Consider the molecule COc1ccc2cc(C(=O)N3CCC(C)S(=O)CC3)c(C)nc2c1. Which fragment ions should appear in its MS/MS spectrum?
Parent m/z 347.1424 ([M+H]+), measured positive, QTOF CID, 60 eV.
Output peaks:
m/z  I(rel)
129.057  17
130.065  24
145.065  12
157.052  22
159.069  14
172.076  100
187.099  12
200.071  14
Collision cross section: 181.8
